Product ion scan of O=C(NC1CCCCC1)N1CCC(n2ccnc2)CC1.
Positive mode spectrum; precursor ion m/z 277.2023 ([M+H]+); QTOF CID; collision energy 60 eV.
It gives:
[(67.0421 2%) (C4H5N+);(69.0454 18%) (C3H5N2+);(82.0660 10%) (C5H8N+);(83.0865 6%) (C6H11+);(84.0818 100%) (C5H10N+);(95.0588 2%) (C5H7N2+);(97.0775 2%) (C5H9N2+);(98.0987 3%)]
Collision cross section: 174.2
